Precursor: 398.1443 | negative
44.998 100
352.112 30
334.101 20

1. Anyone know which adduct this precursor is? [M+HCOO]-
2. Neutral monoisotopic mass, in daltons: 353.1463
3. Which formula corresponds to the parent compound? C16H18F3N5O
4. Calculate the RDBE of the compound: 9
5. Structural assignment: FC(F)(F)c1ccc(-n2nnnc2CN2CCOC3(CCC3)C2)cc1
6. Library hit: 8-({1-[4-(trifluoromethyl)phenyl]-1H-1,2,3,4-tetrazol-5-yl}methyl)-5-oxa-8-azaspiro[3.5]nonane
7. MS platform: Orbitrap ID-X
8. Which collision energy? 20% (normalized)
